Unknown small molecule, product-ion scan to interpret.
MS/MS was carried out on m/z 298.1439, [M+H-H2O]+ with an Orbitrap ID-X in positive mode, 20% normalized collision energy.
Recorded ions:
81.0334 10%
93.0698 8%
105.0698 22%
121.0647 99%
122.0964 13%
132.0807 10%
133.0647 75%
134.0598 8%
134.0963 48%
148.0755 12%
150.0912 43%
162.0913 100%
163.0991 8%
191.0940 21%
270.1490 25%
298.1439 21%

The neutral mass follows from [M+H-H2O]+ as 298.1439 + 17.0033 = 315.1472 Da.
Formula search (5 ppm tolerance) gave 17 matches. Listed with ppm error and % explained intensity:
C18H21NO4 +0.4 ppm, 100%
C11H21N7O2S -1.8 ppm, 96%
C15H22FNO5 -3.2 ppm, 95%
Looks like C18H21NO4 is the answer: fragments fit, +0.4 ppm, RDBE 9.
Interpretation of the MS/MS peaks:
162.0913 C10H12NO+, loss of C8H8O2
150.0912 C9H12NO+, loss of C9H8O2
134.0963 C9H12N+, loss of C9H8O3
133.0647 C9H9O+, loss of C9H11NO2
121.0647 C8H9O+, loss of C10H11NO2
Candidate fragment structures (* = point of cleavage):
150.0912 *NCC(*)(c1ccco1)C1CC1
133.0647 *CC(*)(c1ccco1)C1CC1
121.0647 *COc1ccccc1C
Identified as Cc1ccccc1OCC(=O)NCC(O)(c1ccco1)C1CC1 (molecular formula C18H21NO4).
